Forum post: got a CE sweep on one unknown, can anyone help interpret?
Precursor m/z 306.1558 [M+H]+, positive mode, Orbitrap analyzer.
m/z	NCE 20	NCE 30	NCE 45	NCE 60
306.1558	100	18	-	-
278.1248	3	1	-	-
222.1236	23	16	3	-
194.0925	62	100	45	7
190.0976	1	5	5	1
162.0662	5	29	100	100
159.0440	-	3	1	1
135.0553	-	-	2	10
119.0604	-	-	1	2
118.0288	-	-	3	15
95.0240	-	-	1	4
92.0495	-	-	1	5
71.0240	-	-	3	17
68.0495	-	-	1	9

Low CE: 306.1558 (C14H20N5O3+) most intense. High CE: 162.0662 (C8H8N3O+) most intense.
FRAGMENTS: 222.1236 C11H16N3O2+, 194.0925 C9H12N3O2+, 162.0662 C8H8N3O+, 118.0288 C7H4NO+, 71.0240 C2H3N2O+
FORMULA: C14H19N5O3
SMILES: CCOc1cc(N2CC(OC)CC2c2nnc(C)o2)ncn1
